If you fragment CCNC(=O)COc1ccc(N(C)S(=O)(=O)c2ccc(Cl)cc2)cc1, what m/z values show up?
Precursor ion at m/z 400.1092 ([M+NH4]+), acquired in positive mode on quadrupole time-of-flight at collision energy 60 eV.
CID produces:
86.061 (20.8) [C4H8NO+];
94.042 (18.6);
94.066 (6.4) [C6H8N+];
106.066 (15.2) [C7H8N+];
111.000 (33.4) [C6H4Cl+];
122.060 (100.0) [C7H8NO+]
Collision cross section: 194.3
